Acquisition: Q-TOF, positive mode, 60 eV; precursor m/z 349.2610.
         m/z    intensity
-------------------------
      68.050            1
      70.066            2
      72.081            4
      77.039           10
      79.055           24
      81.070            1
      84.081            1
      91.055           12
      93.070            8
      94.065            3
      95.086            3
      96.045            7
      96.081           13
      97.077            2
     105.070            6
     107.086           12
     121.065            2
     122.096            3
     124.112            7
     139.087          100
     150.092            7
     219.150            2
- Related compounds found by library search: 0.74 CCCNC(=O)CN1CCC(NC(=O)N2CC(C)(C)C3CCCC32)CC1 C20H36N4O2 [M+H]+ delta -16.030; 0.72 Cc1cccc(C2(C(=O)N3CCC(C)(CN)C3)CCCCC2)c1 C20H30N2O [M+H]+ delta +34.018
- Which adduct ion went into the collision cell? [M+H]+
- Candidate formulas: C16H33FN4O3 (+0.2 ppm), C17H37N2O3P (-1.3 ppm), C19H32N4O2 (+3.4 ppm), C14H30F2N8 (-7.0 ppm), C24H32N2 (-8.1 ppm); 12 CHNOPSFCl formulas within 10 ppm
- What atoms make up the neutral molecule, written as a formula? C19H32N4O2
- Structural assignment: CCCNC(=O)CN1CCC(NC(=O)N2CC3CC=CCC3C2)CC1
